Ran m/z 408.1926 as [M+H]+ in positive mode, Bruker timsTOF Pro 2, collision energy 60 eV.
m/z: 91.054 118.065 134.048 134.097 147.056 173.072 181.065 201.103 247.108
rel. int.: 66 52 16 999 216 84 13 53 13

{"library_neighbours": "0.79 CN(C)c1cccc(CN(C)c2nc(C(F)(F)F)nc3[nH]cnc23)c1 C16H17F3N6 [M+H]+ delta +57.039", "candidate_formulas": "C15H27ClFN7O3 (+1.3 ppm), C23H25N3O4 (+2.0 ppm), C18H31F2N3OS2 (-5.7 ppm), C15H26FN5O7 (+9.1 ppm); 107 CHNOPSFCl formulas within 10 ppm", "formula": "C23H25N3O4", "smiles": "CN(C)C(=O)C(OC(=O)C1CCN(c2nc3ccccc3o2)CC1)c1ccccc1"}
